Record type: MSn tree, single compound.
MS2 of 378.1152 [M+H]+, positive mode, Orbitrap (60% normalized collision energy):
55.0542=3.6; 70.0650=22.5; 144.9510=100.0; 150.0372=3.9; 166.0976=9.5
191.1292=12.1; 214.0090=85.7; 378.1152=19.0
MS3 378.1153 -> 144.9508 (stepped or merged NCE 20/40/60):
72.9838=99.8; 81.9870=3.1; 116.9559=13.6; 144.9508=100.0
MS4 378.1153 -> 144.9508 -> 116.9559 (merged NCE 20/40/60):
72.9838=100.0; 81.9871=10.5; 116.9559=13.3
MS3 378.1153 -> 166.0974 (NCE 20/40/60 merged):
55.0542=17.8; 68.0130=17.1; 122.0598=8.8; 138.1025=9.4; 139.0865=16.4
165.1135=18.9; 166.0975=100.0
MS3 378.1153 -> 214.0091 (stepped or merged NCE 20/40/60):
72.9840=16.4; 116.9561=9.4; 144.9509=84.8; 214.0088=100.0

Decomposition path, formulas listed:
C17H21ClN5OS+ -(C12H19N5)-> C5H2ClOS+ -(CO)-> C4H2ClS+
C17H21ClN5OS+ -(C9H9ClN2S)-> C8H12N3O+
C17H21ClN5OS+ -(C8H12N4)-> C9H9ClNOS+
Q: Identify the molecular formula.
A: C17H20ClN5OS
Q: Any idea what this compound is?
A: 1-(5-CHLOROTHIOPHENE-2-CARBONYL)-4-{2-ETHYL-2H,3H-IMIDAZO[1,2-C]PYRIMIDIN-7-YL}PIPERAZINE
Q: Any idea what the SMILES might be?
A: CCC1CN2C=NC(N3CCN(C(=O)c4ccc(Cl)s4)CC3)=CC2=N1
